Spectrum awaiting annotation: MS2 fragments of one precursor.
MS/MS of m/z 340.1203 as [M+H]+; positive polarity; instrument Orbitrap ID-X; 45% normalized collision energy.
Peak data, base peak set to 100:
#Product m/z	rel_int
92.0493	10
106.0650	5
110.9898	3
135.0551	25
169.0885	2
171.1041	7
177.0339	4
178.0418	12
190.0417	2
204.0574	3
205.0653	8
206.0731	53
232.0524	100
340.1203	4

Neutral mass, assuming [M+H]+: 340.1203 - 1.0073 = 339.1130 Da.
Formula: C19H18ClN3O, -2.4 ppm, RDBE 12 (one of 33 candidates at 5 ppm).
Main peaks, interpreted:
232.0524 C13H11ClNO+, loss of C6H8N2
206.0731 C12H13ClN+, loss of C7H6N2O
178.0418 C10H9ClN+, loss of C9H10N2O
171.1041 C12H13N+, loss of C7H6ClN2O
135.0551 C7H7N2O+, loss of C12H12ClN
106.0650 C7H8N+, loss of C12H11ClN2O
92.0493 C6H6N+, loss of C13H13ClN2O
Explained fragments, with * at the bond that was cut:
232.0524 *C(=O)c1cc(-c2ccc(Cl)cc2)cn1CC
206.0731 *c1cc(-c2ccc(Cl)cc2)cn1CC
178.0418 *c1cc(-c2ccc(Cl)cc2)cn1*
171.1041 *c1ccc(-c2cc(*)n(CC)c2)cc1
The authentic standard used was 4-(4-CHLOROPHENYL)-1-ETHYL-N-[(PYRIDIN-3-YL)METHYL]-1H-PYRROLE-2-CARBOXAMIDE, C19H18ClN3O, SMILES CCn1cc(-c2ccc(Cl)cc2)cc1C(=O)NCc1cccnc1.
